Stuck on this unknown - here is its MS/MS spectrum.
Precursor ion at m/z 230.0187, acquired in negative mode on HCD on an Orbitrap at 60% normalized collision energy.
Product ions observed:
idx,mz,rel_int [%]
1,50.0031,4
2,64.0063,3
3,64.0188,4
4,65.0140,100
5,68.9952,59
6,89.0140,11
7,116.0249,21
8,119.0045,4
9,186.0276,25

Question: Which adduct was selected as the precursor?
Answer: [M-H]-
Question: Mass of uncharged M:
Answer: 231.0256
Question: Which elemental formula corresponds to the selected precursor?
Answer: C8H3F3N3O2-
Question: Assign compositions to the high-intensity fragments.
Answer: 186.0276 C7H3F3N3-, 116.0249 C6H2N3-, 68.9952 CF3-
Question: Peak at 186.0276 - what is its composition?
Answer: C7H3F3N3-
Question: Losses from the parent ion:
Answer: CO2 (carbon dioxide) to 186.0276
Question: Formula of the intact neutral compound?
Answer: C8H4F3N3O2
Question: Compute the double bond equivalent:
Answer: 7
Question: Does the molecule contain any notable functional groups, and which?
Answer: carboxylic acid; pyrazole; pyrimidine; trifluoromethyl
Question: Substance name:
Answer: 7-(trifluoromethyl)pyrazolo[1,5-a]pyrimidine-2-carboxylic acid
Question: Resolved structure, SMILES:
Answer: c1cc(C(F)(F)F)n2nc(C(=O)O)cc2n1
